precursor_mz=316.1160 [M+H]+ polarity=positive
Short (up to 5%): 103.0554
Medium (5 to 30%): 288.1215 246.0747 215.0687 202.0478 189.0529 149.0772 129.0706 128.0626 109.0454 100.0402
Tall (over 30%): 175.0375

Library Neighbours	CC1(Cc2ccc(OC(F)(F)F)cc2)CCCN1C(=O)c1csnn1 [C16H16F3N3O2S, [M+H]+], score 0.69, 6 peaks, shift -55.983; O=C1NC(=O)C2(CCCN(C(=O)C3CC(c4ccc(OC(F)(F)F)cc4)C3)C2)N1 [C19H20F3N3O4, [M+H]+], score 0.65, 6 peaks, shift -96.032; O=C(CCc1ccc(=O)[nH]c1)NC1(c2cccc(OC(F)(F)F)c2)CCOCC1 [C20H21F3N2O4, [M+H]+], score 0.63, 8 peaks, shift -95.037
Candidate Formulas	C15H16F3NO3 (+1.6 ppm), C10H23ClN3O4P (-8.7 ppm), C21H14FNO (+8.8 ppm); 49 CHNOPSFCl formulas within 10 ppm
Formula	C15H16F3NO3
Precursor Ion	C15H17F3NO3+
Smiles	O=C(N1CC(O)C1)C1(Cc2ccc(OC(F)(F)F)cc2)CC1
Instrument	Bruker timsTOF Pro 2
Collision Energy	40 eV
Ccs	166.6
